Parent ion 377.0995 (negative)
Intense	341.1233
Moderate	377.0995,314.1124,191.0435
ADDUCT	[M+Cl]-
NEUTRAL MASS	342.1304
FORMULA	C15H17F3N4O2
SMILES	CC(C(=O)NC1(C#N)CCCCC1)n1nc(C(F)(F)F)ccc1=O
INSTRUMENT	Orbitrap ID-X
COLLISION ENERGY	15% (normalized)
